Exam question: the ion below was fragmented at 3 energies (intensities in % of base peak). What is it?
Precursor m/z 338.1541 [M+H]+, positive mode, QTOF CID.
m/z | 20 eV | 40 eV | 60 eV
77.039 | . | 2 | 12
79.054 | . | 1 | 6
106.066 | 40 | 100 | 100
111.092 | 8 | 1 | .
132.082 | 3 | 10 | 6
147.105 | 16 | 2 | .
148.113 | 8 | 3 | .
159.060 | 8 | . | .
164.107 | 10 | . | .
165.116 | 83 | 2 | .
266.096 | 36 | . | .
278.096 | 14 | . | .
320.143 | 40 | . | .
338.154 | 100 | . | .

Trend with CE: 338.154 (C16H24N3O3S+) dominant early, 106.066 (C7H8N+) dominant late.
Determine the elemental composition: C16H23N3O3S
Structure, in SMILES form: CCC(O)CN(c1ccccc1)S(=O)(=O)c1c[nH]c(C(C)C)n1
